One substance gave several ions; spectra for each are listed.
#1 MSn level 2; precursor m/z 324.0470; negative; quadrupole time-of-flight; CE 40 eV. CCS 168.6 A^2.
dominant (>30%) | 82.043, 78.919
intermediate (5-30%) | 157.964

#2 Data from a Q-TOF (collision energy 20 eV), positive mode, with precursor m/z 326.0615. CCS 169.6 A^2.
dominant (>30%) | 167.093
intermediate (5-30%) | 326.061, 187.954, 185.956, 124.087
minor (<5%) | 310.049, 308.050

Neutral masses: 325.0543 from 324.0470 as [M-H]-, 325.0542 from 326.0615 as [M+H]+.
{"formula": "C12H16BrN5O", "fragments": "from the [M+H]+ precursor, 185.956 C6H5BrNO+, 167.093 C7H11N4O+, 124.087 C6H10N3+", "smiles": "CCn1cnnc1CCNC(=O)c1cc(Br)cn1C", "name": "4-bromo-N-[2-(4-ethyl-4H-1,2,4-triazol-3-yl)ethyl]-1-methyl-1H-pyrrole-2-carboxamide"}
